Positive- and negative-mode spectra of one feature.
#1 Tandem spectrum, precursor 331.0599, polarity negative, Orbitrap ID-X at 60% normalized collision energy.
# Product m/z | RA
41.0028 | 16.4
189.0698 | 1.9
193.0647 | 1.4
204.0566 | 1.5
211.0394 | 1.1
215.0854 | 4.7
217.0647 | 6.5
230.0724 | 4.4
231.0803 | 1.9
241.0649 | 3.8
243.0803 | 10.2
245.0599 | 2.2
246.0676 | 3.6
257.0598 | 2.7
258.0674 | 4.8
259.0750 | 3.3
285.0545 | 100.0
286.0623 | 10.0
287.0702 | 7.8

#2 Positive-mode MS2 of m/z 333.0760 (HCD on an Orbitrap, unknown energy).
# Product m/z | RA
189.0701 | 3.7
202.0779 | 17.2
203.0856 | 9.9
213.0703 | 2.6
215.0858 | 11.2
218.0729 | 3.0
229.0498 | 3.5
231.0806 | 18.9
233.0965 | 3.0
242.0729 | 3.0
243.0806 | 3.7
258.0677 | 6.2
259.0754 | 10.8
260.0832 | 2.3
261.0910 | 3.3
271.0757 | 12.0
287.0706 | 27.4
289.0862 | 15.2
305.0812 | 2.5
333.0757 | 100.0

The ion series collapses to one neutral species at 332.0672 from 331.0599 as [M-H]-; 332.0687 from 333.0760 as [M+H]+.
1. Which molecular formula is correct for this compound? C20H12O5
2. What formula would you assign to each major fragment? from the [M-H]- precursor, 287.0702 C19H11O3-, 286.0623 C19H10O3-, 285.0545 C19H9O3-, 243.0803 C18H11O-, 41.0028 C2HO-
3. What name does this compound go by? fluorescein
4. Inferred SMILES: O=C1OC2(c3ccc(O)cc3Oc3cc(O)ccc32)c2ccccc21
